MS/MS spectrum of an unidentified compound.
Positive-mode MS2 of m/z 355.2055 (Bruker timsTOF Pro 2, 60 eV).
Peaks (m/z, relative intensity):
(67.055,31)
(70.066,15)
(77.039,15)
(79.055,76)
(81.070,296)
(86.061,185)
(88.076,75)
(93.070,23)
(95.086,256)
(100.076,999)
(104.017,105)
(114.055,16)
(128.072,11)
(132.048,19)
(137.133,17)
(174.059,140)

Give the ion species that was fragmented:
[M+H]+
Top-ranked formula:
C18H30N2O3S
Enter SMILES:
O=C(CSCC(=O)N1CCOCC1)NC1CCC2CCCCC2C1
